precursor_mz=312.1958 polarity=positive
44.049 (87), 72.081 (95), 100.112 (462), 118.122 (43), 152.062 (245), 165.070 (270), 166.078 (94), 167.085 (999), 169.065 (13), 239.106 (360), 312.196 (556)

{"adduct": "[M+H]+", "candidate_formulas": "C20H25NO2 (0.0 ppm), C11H27FN5O2P (-0.4 ppm), C15H26ClN5 (+2.7 ppm), C17H26FNO3 (-3.7 ppm); 12 CHNOPSFCl formulas within 5 ppm", "formula": "C20H25NO2", "class": "Benzenoids > Benzene and substituted derivatives > Diphenylmethanes", "groups": "ester, tertiary amine, benzene ring", "smiles": "CCN(CC)CCOC(=O)C(c1ccccc1)c1ccccc1", "name": "adiphenine", "instrument": "Orbitrap ID-X", "collision_energy": "NCE 20/30/60 merged"}
